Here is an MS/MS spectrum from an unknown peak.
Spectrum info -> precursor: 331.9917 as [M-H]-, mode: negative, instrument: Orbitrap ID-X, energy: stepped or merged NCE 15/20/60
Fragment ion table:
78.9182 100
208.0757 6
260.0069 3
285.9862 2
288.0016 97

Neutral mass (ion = [M-H]-): 331.9917 + 1.0073 = 332.9990 Da.
The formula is C15H12BrNO3 (-3.2 ppm, RDBE 10).
Peak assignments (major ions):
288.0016 C14H11BrNO-, loss of carbon dioxide (CO2)
260.0069 C13H11BrN-, loss of C2O3
208.0757 C14H10NO-, loss of CHBrO2
78.9182 Br-, loss of C15H11NO3; bromide
Likely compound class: Benzene and substituted derivatives / Benzophenones
Spectrum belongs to Bromfenac (C15H12BrNO3); structure given as Nc1c(CC(=O)O)cccc1C(=O)c1ccc(Br)cc1.
